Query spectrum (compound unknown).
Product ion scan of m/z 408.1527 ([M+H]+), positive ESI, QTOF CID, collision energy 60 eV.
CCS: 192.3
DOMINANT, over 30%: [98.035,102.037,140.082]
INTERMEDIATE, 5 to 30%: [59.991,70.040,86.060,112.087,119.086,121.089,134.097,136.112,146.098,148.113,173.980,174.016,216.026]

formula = C18H25N5O2S2
smiles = Cc1cc(C)c(NC(=O)CNC(=O)CSc2nnc(NC(C)C)s2)c(C)c1
